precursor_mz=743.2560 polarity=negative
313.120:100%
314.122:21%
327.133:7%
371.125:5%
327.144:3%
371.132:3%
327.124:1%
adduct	[2M-H]-
neutral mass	372.1321
formula	C19H20N2O6
smiles	O=C(O)COc1cccc(C(=O)NC2CCN(C(=O)c3ccoc3)CC2)c1
instrument	Bruker timsTOF Pro 2
collision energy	60 eV
ccs	259.8
